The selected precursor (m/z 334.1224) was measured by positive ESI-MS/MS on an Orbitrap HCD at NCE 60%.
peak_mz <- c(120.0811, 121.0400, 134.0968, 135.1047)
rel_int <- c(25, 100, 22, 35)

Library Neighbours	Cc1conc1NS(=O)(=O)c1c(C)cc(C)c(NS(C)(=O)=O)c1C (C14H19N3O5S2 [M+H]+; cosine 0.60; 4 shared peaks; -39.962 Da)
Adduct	[M+H]+
Formula	C16H19N3O3S
Precursor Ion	C16H20N3O3S+
Fragments	135.1047 C9H13N+; 134.0968 C9H12N+; 121.0400 C6H5N2O+; 120.0811 C8H10N+
Smiles	Cc1ccc(C)c(N(CC(=O)Nc2cccnc2)S(C)(=O)=O)c1
